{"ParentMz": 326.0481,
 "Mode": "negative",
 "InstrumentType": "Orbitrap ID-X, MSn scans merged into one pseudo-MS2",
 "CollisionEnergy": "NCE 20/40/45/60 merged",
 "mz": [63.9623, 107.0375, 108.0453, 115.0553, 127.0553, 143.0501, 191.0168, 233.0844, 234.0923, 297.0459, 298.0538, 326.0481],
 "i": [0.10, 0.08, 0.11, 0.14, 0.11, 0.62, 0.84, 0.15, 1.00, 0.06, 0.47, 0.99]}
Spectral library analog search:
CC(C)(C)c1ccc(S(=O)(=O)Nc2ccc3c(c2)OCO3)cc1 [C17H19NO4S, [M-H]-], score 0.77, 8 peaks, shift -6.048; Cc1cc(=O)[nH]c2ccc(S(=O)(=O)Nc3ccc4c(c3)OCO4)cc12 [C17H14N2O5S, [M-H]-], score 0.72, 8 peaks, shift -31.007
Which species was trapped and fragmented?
[M-H]-
Formula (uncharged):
C17H13NO4S
Key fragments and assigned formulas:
298.0538 C16H12NO3S-; 191.0168 C10H7O2S-; 127.0553 C10H7-; 108.0453 C6H6NO-; 63.9623 O2S-
What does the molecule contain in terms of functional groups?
aniline nitrogen, sulfonamide, benzene ring
Tentative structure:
O=S(=O)(Nc1ccc2c(c1)OCO2)c1ccc2ccccc2c1
